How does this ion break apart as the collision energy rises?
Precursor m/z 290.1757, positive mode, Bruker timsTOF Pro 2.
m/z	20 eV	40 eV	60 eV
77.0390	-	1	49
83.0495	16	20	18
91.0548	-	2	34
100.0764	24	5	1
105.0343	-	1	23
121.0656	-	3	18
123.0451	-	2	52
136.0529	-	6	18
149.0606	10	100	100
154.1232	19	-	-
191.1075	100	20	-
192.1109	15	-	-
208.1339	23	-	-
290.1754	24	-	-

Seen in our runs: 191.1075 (C12H15O2+) tops the low-energy scan, 149.0606 (C9H9O2+) tops the high-energy scan.
- How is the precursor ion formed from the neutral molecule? [M+H]+
- Which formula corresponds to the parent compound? C17H23NO3
- Proposed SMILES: CC1CC1C(=O)NCC(C)(C)c1ccc2c(c1)OCCO2
- Which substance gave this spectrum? N-[2-(2,3-dihydro-1,4-benzodioxin-6-yl)-2-methylpropyl]-2-methylcyclopropane-1-carboxamide
